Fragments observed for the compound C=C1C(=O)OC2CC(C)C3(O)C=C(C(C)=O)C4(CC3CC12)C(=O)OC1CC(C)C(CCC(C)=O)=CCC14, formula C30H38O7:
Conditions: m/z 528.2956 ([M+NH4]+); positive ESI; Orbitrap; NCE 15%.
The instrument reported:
mass=159.1169;height=491(C12H15+) mass=177.1277;height=938(C12H17O+) mass=429.2435;height=226(C29H33O3+) mass=431.2591;height=188(C29H35O3+) mass=447.2545;height=179(C29H35O4+) mass=475.2491;height=453(C30H35O5+) mass=493.2593;height=777(C30H37O6+) mass=511.2704;height=999(C30H39O7+)
